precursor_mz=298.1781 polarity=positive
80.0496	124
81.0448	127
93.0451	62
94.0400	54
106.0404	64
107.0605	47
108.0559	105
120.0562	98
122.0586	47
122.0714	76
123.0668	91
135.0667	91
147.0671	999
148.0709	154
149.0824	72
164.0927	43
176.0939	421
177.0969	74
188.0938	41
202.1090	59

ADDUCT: [M+H]+
NEUTRAL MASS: 297.1702
CANDIDATE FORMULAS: C15H19N7 (+2.1 ppm), C11H27N3O4S (-4.7 ppm), C14H23N3O4 (+6.6 ppm); 19 CHNOPSFCl formulas within 10 ppm
FORMULA: C15H19N7
FRAGMENTS: 176.0939 C8H10N5+, 147.0671 C7H7N4+, 120.0562 C6H6N3+, 81.0448 C4H5N2+, 80.0496 C5H6N+
GROUPS: piperidine, pyrazole, pyrimidine
SMILES: Cc1nc(N2CCC(c3cn[nH]c3)CC2)c2cnn(C)c2n1
INSTRUMENT: Bruker timsTOF Pro 2
COLLISION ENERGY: 60 eV
CCS: 174.9
